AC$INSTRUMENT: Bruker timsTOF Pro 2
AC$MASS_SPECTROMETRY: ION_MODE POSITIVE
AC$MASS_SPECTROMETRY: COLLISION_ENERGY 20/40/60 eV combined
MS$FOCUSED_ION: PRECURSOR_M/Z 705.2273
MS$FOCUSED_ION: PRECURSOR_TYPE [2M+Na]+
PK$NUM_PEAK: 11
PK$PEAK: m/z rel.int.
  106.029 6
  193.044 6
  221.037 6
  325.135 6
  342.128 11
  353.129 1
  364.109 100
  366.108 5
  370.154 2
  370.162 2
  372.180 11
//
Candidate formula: C18H19N3O2S. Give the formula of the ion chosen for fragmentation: C36H38N6NaO4S2+. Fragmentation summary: 106.029 C6H4NO+. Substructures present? amide, thioether, benzene ring, pyridine. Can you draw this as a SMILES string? Cc1ccc(NC(=O)C2CSCN2C(=O)c2cccnc2)cc1C.
